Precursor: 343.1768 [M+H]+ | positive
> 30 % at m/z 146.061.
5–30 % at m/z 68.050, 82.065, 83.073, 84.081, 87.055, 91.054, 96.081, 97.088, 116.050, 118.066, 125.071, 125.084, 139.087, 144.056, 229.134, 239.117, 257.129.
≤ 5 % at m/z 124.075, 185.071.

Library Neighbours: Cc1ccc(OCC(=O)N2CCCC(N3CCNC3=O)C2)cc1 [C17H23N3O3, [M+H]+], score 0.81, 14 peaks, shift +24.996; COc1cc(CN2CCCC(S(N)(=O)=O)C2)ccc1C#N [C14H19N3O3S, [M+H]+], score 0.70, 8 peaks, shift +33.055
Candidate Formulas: C17H30Cl2F2 (+0.8 ppm), C18H22N4O3 (+1.0 ppm), C15H31FO3S2 (-1.0 ppm), C12H28Cl2N6O (-1.9 ppm), C10H27ClN8OS (-6.4 ppm); 49 CHNOPSFCl formulas within 10 ppm
Formula: C18H22N4O3
Fragments: 229.134 C14H17N2O+; 146.061 C9H8NO+; 139.087 C7H11N2O+; 116.050 C8H6N+; 87.055 C3H7N2O+; 84.081 C5H10N+; 83.073 C5H9N+; 82.065 C5H8N+
Smiles: N#CCc1ccc(OCC(=O)N2CCC(N3CCNC3=O)CC2)cc1
Instrument: Bruker timsTOF Pro 2
Collision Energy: 40 eV
Ccs: 174.1
